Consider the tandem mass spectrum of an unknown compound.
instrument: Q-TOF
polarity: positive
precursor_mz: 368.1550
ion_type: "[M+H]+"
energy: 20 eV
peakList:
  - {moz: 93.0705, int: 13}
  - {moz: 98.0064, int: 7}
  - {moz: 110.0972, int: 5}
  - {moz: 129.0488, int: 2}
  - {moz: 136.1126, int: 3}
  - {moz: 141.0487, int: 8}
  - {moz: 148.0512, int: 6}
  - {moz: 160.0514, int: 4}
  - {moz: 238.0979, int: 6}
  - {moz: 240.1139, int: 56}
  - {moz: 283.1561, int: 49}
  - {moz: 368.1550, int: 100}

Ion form [M+H]+; neutral M computed as 368.1550 - 1.0073 = 367.1477.
Formula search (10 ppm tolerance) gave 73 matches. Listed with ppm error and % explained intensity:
C16H22FN5O2S -0.3 ppm, 96%
C17H26N3O2PS -1.7 ppm, 96%
C11H23ClFN9S +2.1 ppm, 100%
C19H21N5OS +2.8 ppm, 100%
C11H25N7O3S2 +4.6 ppm, 94%
Candidate C19H21N5OS preferred (+2.8 ppm, RDBE 12); candidates such as C11H23ClFN9S achieve the same coverage only with more heteroatom kinds.
Peak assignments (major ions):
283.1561 C16H19N4O+, loss of C3H3NS
240.1139 C14H14N3O+, loss of C5H8N2S
141.0487 C6H9N2S+, loss of C13H13N3O
98.0064 C4H4NS+, loss of C15H18N4O
93.0705 C7H9+, loss of C12H13N5OS
Substructure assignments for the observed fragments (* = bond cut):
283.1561 *CN(C)C1CC12CCN(C(=O)c1ccc(C#N)cn1)CC2
240.1139 *C1CC12CCN(C(=O)c1ccc(C#N)cn1)CC2
141.0487 *C(*)N(C)Cc1nccs1
98.0064 *Cc1nccs1
Assigned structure CN(Cc1nccs1)C1CC12CCN(C(=O)c1ccc(C#N)cn1)CC2; molecular formula C19H21N5OS.
